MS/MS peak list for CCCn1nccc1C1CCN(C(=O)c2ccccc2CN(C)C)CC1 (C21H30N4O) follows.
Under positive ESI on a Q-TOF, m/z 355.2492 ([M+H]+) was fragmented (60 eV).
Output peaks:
strong (>30%): 91.0548 [C7H7+] 119.0497 [C8H7O+]
medium (5-30%): 146.0608 [C9H8NO+] 162.0920 [C10H12NO+]
weak (<5%): 107.0608 [C6H7N2+] 135.0920 [C8H11N2+]
